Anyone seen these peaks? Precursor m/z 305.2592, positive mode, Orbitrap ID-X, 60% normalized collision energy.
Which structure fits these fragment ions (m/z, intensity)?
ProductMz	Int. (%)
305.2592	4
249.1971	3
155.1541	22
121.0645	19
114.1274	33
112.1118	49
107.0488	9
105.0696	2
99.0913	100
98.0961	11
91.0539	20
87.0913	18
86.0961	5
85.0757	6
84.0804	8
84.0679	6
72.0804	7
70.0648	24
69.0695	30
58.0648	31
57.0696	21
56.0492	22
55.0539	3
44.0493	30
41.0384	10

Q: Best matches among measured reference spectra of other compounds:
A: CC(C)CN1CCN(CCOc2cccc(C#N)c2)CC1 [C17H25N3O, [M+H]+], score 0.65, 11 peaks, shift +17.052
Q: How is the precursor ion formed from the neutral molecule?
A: [M+H]+
Q: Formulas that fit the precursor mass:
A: C19H32N2O (+1.5 ppm), C16H33FN2O2 (-2.2 ppm), C17H37O2P (-3.9 ppm), C18H37ClO (-4.5 ppm)
Q: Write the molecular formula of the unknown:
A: C19H32N2O
Q: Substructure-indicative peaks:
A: 57.0696 = butyl cation
Q: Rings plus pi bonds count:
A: 5
Q: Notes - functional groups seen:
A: secondary amine; tertiary amine; benzene ring; piperazine
Q: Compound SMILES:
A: CC(C)(C)c1ccccc1OCCCCCN1CCNCC1
